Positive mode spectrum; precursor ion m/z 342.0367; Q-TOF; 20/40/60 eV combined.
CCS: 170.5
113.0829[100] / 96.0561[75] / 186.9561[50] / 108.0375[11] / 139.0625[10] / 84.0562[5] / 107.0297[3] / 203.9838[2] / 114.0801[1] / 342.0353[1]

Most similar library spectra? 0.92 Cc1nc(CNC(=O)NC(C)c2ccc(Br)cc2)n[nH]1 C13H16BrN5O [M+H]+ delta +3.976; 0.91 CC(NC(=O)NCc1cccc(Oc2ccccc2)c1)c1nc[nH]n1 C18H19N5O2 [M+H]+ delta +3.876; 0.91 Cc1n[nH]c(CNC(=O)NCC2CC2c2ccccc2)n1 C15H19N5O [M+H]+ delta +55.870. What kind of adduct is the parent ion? [M+H]+. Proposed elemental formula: C12H13BrFN5O. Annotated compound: 1-[(2-bromo-4-fluorophenyl)methyl]-3-[(3-methyl-1H-1,2,4-triazol-5-yl)methyl]urea. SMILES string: Cc1n[nH]c(CNC(=O)NCc2ccc(F)cc2Br)n1.
